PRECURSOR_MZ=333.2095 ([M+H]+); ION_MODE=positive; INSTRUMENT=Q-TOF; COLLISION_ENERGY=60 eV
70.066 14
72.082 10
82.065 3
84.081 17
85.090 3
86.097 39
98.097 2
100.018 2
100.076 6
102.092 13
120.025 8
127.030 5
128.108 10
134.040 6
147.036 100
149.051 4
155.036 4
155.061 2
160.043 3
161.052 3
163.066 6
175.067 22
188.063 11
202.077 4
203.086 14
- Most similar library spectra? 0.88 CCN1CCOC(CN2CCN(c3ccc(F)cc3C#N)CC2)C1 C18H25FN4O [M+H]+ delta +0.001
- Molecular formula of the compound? C18H25FN4O
- Proposed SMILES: c1(N2CCN(CC3CN(CC)CCO3)CC2)ccc(C#N)cc1F
